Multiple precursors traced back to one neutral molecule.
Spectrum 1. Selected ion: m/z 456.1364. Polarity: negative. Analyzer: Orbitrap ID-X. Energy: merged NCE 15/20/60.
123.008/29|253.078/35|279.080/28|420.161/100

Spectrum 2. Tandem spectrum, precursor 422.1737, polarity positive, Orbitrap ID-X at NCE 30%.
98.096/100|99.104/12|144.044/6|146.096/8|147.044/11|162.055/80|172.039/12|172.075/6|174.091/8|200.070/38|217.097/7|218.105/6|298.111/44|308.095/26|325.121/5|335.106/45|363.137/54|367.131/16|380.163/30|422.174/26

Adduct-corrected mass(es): 421.1670 from 456.1364 as [M+Cl]-, 421.1664 from 422.1737 as [M+H]+.
Formula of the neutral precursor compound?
C20H27N3O5S
Interpreted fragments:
from the [M+H]+ precursor, 380.163 C18H26N3O4S+; 363.137 C18H23N2O4S+; 335.106 C16H19N2O4S+; 200.070 C12H10NO2+; 98.096 C6H12N+
Molecule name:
N-(3-ETHYL-4-{4-METHOXY-3-[(4-METHYLPIPERIDIN-1-YL)SULFONYL]PHENYL}-1,2-OXAZOL-5-YL)ACETAMIDE
Structure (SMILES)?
CCc1noc(NC(C)=O)c1-c1ccc(OC)c(S(=O)(=O)N2CCC(C)CC2)c1
